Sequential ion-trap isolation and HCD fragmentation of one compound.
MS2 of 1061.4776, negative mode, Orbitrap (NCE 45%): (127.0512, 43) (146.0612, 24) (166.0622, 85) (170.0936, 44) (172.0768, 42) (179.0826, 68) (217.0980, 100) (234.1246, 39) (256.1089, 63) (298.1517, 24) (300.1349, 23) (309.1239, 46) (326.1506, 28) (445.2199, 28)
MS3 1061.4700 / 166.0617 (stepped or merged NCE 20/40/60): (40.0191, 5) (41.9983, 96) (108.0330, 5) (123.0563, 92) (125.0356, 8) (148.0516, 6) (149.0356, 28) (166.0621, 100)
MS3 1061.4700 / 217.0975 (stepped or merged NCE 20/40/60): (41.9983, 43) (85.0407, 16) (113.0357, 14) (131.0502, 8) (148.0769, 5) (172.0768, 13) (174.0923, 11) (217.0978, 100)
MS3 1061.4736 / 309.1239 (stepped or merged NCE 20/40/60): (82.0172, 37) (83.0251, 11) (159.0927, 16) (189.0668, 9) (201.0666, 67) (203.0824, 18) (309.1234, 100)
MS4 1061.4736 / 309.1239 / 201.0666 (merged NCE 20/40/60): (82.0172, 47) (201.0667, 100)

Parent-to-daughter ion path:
C54H65N10O13-, minus C42H52N8O11 gives C12H13N2O2-
adduct	[M-H]-
formula	C54H66N10O13
name	chemerin C-terminal peptide
smiles	c1cccc(CC(NC(=O)C(C)NC(=O)C(Cc2ccccc2)NC(=O)C(CCC(N)=O)NC(=O)CNC(=O)C2CCCN2C(=O)C(Cc2ccccc2)NC(=O)C(N)Cc2ccc(O)cc2)C(=O)NC(CO)C(=O)O)c1
